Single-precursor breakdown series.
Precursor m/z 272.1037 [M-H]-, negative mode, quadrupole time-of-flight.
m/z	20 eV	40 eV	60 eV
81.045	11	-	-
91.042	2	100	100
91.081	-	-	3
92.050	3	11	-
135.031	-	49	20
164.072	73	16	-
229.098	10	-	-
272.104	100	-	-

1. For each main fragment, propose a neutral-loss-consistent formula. 164.072 C9H10NO2-; 135.031 C7H5NO2-; 92.050 C6H6N-; 81.045 C4H5N2-
2. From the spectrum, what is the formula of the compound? C14H15N3O3
3. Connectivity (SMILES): CCOC(=O)c1ccc(NC(=O)c2cnn(C)c2)cc1
4. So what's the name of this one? ethyl 4-(1-methyl-1H-pyrazole-4-amido)benzoate
